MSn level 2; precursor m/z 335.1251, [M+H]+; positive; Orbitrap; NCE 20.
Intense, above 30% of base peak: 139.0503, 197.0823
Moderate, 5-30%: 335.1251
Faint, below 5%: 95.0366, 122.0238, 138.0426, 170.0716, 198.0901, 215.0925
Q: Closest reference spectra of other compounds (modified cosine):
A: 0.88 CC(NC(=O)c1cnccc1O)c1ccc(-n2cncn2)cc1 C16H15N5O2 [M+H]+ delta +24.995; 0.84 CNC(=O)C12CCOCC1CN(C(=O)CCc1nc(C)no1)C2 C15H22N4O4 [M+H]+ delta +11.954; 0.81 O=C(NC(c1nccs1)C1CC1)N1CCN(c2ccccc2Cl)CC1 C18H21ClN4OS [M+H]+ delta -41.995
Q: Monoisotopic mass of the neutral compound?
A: 334.1178
Q: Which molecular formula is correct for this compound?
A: C17H14N6O2
Q: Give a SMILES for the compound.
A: Cn1nc(-c2ccccc2)c2c(NC(=O)c3cncc(O)c3)[nH]nc21
